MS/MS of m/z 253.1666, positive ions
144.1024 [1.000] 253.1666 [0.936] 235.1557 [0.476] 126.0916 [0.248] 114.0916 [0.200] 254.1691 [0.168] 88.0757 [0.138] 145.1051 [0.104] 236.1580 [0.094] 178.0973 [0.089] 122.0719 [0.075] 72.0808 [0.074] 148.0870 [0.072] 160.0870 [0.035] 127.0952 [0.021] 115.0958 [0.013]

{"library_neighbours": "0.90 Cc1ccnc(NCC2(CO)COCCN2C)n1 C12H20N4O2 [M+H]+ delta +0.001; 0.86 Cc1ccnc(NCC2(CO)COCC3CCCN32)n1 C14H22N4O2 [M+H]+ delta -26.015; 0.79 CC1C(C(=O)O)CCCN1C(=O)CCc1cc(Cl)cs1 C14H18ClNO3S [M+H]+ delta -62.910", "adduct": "[M+H]+", "candidate_formulas": "C9H21FN4O3 (-1.8 ppm), C12H20N4O2 (+2.8 ppm), C7H21ClN8 (+6.2 ppm); 6 CHNOPSFCl formulas within 10 ppm", "formula": "C12H20N4O2", "fragments": "235.1557 C12H19N4O+, 144.1024 C7H14NO2+, 126.0916 C7H12NO+, 114.0916 C6H12NO+, 88.0757 C4H10NO+", "groups": "alcohol, tertiary amine, morpholine, pyrimidine", "name": "(4-methyl-3-{[(5-methylpyrimidin-2-yl)amino]methyl}morpholin-3-yl)methanol", "smiles": "C1COCC(CO)(CNc2ncc(C)cn2)N1C", "instrument": "Bruker timsTOF Pro 2", "collision_energy": "20 eV", "ccs": "155.0"}
